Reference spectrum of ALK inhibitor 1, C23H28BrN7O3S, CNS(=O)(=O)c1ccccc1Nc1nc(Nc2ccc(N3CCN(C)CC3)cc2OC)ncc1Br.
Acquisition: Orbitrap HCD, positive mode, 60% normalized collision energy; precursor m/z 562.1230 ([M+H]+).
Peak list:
56.049	20	C3H6N+
58.065	28	C3H8N+
70.065	100	C4H8N+
71.073	56	C4H9N+
72.080	10	C4H10N+
134.060	8	C8H8NO+
136.075	49	C8H10NO+
138.001	6	C6H4NOS+
148.075	12	C9H10NO+
149.083	24
162.091	36	C10H12NO+
191.118	93	C11H15N2O+
206.142	10	C12H18N2O+
286.110	14
300.125	7
302.104	12
314.104	13
357.182	8	C21H21N6+
373.178	8
382.032	6
